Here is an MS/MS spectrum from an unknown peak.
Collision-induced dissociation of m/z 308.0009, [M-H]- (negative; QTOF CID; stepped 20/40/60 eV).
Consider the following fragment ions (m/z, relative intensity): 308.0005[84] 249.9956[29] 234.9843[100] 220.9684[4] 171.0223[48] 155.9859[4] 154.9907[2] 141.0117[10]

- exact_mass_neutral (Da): 309.0074
- Give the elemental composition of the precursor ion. C10H11ClNO6S-
- Peak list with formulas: 249.9956 C8H9ClNO4S-; 234.9843 C8H8ClO4S-; 220.9684 C7H6ClO4S-; 171.0223 C8H8ClO2-; 141.0117 C7H6ClO-
- Fragment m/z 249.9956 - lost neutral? C2H2O2
- Which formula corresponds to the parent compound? C10H12ClNO6S
- How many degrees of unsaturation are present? 5
- Identified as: 2-(5-chloro-2,4-dimethoxybenzenesulfonamido)acetic acid
- Canonical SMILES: COc1cc(OC)c(S(=O)(=O)NCC(=O)O)cc1Cl
